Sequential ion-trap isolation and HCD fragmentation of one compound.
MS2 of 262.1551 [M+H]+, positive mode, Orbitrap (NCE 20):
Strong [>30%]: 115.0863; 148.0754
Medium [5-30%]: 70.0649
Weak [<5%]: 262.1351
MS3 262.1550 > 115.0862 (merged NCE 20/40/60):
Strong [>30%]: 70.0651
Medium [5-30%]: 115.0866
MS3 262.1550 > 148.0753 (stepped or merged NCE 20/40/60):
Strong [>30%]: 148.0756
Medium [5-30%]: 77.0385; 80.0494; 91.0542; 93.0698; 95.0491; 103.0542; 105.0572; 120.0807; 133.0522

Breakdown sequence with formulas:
C14H20N3O2+ -(C9H9NO)-> C5H11N2O+
C14H20N3O2+ -(C5H10N2O)-> C9H10NO+
Elemental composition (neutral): C14H19N3O2
SMILES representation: O=C(NC1CCCc2[nH]c(=O)ccc21)C1CCCN1
